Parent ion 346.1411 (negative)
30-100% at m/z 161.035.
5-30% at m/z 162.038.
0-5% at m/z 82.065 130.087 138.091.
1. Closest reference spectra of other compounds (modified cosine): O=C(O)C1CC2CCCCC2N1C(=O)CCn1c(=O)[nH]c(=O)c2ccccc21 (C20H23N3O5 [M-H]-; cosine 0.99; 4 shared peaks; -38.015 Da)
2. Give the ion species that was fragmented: [M-H]-
3. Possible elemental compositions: C8H23F2N9S2 (-0.6 ppm), C17H21N3O5 (+0.7 ppm), C14H22FN3O6 (-2.6 ppm), C12H22ClN7O3 (+3.2 ppm), C14H25N3O5S (-9.0 ppm); 61 CHNOPSFCl formulas within 10 ppm
4. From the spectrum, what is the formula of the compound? C17H21N3O5
5. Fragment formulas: 161.035 C8H5N2O2-
6. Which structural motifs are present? carboxylic acid; amide; benzene ring; pyrimidine
7. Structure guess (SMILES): CCCCC(NC(=O)CCn1c(=O)[nH]c(=O)c2ccccc21)C(=O)O
8. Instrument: Bruker timsTOF Pro 2
9. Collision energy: 60 eV
10. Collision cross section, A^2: 183.2
